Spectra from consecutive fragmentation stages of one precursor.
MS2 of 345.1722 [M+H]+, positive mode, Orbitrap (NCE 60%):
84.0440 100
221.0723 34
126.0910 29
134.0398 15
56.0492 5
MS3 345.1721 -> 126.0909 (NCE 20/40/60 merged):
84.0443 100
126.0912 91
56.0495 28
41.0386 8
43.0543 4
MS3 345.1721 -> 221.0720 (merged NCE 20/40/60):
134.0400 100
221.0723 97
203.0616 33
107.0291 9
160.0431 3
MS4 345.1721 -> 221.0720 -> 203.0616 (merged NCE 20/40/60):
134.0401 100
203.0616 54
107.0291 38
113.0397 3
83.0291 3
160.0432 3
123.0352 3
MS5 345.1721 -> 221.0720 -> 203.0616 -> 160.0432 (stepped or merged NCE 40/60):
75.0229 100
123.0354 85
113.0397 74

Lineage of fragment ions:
C18H22FN4O2+ -(C11H10FN3O)-> C7H12NO+
Formula: C18H21FN4O2
Smiles: CC(C)N1CC(NC(=O)c2cc(-c3ccc(F)cc3)n(C)n2)CC1=O
Name: 5-(4-fluorophenyl)-1-methyl-N-[5-oxo-1-(propan-2-yl)pyrrolidin-3-yl]-1H-pyrazole-3-carboxamide
